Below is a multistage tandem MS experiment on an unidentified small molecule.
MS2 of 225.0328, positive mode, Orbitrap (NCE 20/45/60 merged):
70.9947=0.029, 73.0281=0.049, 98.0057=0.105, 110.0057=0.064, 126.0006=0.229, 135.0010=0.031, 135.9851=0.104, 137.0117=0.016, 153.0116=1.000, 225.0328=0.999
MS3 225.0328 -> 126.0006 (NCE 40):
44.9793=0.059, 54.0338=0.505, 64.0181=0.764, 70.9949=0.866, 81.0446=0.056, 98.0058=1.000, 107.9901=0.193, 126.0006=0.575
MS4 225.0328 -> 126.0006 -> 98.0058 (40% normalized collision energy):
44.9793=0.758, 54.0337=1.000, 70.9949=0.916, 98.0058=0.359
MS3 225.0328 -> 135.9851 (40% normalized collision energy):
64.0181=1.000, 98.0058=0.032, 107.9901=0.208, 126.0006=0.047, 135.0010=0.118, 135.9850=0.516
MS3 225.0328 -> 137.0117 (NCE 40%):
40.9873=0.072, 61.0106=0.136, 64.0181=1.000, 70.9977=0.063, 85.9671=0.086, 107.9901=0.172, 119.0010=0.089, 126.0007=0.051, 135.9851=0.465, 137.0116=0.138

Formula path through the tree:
C9H9N2O3S+ -(C3H7NO2)-> C6H2NOS+
{"adduct": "[M+H]+", "formula": "C9H8N2O3S", "smiles": "C(Cn1cnc2ccsc2c1=O)C(=O)O"}
